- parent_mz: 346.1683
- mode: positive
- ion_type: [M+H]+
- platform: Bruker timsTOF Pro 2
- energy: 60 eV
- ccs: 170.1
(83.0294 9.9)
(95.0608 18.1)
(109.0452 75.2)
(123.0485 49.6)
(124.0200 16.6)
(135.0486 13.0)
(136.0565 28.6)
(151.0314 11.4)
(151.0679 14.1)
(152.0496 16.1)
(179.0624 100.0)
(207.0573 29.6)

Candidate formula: C17H20FN5O2. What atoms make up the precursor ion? C17H21FN5O2+. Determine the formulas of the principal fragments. 207.0573 C10H8FN2O2+, 179.0624 C9H8FN2O+, 151.0679 C8H8FN2+, 136.0565 C8H7FN+, 135.0486 C8H6FN+, 123.0485 C7H6FN+, 109.0452 C7H6F+, 95.0608 C5H7N2+. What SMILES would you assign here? Cn1cc(CCCNC(=O)c2cc(N3CCNC3=O)ccc2F)cn1.
